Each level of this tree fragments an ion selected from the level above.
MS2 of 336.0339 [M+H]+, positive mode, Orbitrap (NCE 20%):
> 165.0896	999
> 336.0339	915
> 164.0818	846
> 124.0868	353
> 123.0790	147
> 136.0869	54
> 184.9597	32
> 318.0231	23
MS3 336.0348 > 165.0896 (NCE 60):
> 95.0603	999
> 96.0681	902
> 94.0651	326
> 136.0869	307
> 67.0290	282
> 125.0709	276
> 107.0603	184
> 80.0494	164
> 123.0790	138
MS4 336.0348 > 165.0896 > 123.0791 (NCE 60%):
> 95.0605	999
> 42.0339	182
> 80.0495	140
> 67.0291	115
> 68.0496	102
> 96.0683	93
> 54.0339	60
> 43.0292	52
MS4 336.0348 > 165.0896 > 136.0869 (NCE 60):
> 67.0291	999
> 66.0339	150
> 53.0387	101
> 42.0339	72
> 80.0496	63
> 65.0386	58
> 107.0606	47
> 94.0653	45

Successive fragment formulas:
C14H15BrN3O2+ -(C6H4BrO)-> C8H11N3O+ -(C2H2O)-> C6H9N3+
C14H15BrN3O2+ -(C6H4BrO)-> C8H11N3O+ -(CHO)-> C7H10N3+
What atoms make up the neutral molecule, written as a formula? C14H14BrN3O2
Give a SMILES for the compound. Cc1cc(C)nc(NC(=O)COc2ccc(Br)cc2)n1
